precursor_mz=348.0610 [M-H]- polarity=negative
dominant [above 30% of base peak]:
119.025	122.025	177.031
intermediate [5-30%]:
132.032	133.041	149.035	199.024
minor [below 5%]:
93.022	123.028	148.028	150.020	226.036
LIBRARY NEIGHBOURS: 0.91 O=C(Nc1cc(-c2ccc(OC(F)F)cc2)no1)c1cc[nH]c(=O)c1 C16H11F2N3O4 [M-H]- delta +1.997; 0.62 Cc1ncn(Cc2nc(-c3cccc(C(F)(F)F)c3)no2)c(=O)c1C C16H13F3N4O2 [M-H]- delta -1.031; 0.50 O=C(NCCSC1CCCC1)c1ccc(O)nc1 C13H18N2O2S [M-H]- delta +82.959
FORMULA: C16H10F3N3O3
GROUPS: amide, benzene ring, pyridine, trifluoromethyl
SMILES: O=C(Nc1cc(-c2ccc(C(F)(F)F)cc2)no1)c1cc[nH]c(=O)c1
INSTRUMENT: Bruker timsTOF Pro 2
COLLISION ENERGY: 40 eV
CCS: 178.4
